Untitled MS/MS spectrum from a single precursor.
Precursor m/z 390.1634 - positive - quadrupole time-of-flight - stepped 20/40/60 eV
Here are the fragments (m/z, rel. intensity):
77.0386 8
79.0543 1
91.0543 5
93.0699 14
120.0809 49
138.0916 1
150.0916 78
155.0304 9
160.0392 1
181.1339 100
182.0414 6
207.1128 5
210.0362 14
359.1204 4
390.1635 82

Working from [M+H]+: M = 390.1634 - 1.0073 = 389.1561 Da.
Within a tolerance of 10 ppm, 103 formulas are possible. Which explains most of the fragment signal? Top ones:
C15H19N9O4 +0.3 ppm, 100%
C20H21F2N3O3 +2.6 ppm, 100%
C14H23N5O8 +3.8 ppm, 100%
Spectrum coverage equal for C20H21F2N3O3 and C15H19N9O4. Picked C20H21F2N3O3, +2.6 ppm, RDBE 11.
Peak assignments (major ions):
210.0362 C10H6F2NO2+, loss of C10H16N2O
207.1128 C11H15N2O2+, loss of C9H7F2NO
182.0414 C9H6F2NO+, loss of C11H16N2O2
181.1339 C10H17N2O+, loss of C10H5F2NO2
150.0916 C9H12NO+, loss of C11H10F2N2O2
120.0809 C8H10N+, loss of C12H12F2N2O3
77.0386 C6H5+, loss of C14H17F2N3O3; phenyl
Parts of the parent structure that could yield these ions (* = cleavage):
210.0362 *C(=O)c1cc2c(OC(F)F)cccc2[nH]1
207.1128 *C(=O)N(C)Cc1ncc(C)c(OC)c1C
182.0414 *c1cc2c(OC(F)F)cccc2[nH]1
181.1339 *N(C)Cc1ncc(C)c(OC)c1C
Answer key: 4-(difluoromethoxy)-N-[(4-methoxy-3,5-dimethylpyridin-2-yl)methyl]-N-methyl-1H-indole-2-carboxamide (C20H21F2N3O3); SMILES COc1c(C)cnc(CN(C)C(=O)c2cc3c(OC(F)F)cccc3[nH]2)c1C
